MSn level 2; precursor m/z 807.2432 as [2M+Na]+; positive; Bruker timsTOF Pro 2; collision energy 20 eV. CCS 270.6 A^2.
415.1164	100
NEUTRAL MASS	392.1267
FORMULA	C16H20N6O4S
PRECURSOR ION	C32H40N12NaO8S2+
